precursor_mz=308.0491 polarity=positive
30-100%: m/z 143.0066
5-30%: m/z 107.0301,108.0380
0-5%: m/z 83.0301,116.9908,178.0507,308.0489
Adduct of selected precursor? [M+H]+
Exact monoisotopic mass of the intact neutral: 307.0411
Which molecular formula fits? C15H11ClFNO3
Which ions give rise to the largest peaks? 143.0066 C7H5ClF+; 108.0380 C7H5F+; 107.0301 C7H4F+
If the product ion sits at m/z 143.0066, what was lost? C8H7NO3
Groups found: lactam, benzene ring, aryl fluoride, aryl chloride
SMILES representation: O=C1COc2cccc(OCc3cccc(F)c3Cl)c2N1
Instrument: Bruker timsTOF Pro 2
Energy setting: stepped 20/40/60 eV
Collision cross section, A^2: 163.5
